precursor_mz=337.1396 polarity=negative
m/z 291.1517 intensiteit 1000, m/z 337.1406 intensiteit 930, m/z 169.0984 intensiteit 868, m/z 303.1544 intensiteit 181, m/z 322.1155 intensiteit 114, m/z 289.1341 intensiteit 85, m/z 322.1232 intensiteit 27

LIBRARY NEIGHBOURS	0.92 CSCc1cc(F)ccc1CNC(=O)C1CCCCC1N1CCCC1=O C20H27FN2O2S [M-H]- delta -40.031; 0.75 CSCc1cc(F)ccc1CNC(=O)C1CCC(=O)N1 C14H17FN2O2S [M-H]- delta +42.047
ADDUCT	[M-H]-
CANDIDATE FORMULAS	C17H23FN2O2S (+1.3 ppm), C22H20F2O (-4.0 ppm), C13H19FN8S (+9.3 ppm), C14H24ClF5O (+9.7 ppm); 52 CHNOPSFCl formulas within 10 ppm
FORMULA	C17H23FN2O2S
RDBE	7
SMILES	CCC(C(=O)NCc1ccc(F)cc1CSC)N1CCCC1=O
INSTRUMENT	Bruker timsTOF Pro 2
COLLISION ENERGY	20 eV
CCS	179.6
